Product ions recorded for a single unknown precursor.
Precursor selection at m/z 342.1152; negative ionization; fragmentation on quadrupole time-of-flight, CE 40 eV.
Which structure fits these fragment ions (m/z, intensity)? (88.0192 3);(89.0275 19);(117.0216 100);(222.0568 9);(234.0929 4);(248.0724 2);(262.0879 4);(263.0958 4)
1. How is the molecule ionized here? [M-H]-
2. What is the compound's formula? C19H18FNO4
3. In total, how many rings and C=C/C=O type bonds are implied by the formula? 11
4. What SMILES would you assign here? COc1ccc(C(NC(=O)c2ccc(C(=O)O)cc2F)C2CC2)cc1
